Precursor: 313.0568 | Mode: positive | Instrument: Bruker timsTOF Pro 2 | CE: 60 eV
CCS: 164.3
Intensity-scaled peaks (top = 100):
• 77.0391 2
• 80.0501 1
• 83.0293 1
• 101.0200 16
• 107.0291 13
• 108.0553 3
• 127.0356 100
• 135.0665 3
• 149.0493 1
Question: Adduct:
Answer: [M+H]+
Question: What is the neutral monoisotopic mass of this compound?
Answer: 312.0493
Question: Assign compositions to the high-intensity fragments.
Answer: 127.0356 C7H5F2+; 108.0553 C5H6N3+; 107.0291 C7H4F+
Question: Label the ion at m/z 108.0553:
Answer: C5H6N3+
Question: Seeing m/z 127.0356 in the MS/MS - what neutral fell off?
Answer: C5H6N4O2S
Question: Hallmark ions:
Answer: 77.0391 = phenyl
Question: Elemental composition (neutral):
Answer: C12H10F2N4O2S
Question: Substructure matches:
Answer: aniline nitrogen; nitrile; sulfonamide; benzene ring; pyrazole; aryl fluoride
Question: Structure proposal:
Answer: Cc1n[nH]c(NS(=O)(=O)Cc2ccc(F)cc2F)c1C#N
